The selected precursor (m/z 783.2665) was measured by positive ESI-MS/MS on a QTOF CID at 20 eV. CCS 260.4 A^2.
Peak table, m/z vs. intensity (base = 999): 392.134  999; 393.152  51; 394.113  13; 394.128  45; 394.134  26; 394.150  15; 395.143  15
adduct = [2M+H]+
neutral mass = 391.1290
formula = C15H20F3N5O2S
precursor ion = C30H41F6N10O4S2+
